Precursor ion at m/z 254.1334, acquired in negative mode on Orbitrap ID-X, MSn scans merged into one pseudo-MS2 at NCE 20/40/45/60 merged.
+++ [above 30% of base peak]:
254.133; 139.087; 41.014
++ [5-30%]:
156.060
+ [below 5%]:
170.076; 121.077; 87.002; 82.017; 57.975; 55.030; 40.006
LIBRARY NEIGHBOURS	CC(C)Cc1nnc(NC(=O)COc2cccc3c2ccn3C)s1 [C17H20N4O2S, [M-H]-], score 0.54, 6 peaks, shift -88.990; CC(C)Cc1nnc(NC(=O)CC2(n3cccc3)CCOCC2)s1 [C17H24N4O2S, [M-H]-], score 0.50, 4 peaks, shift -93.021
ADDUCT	[M-H]-
FORMULA	C12H21N3OS
PRECURSOR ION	C12H20N3OS-
RDBE	4
SMILES	C(Nc1nc(C(C)(C)C)ns1)C1(O)CCCC1
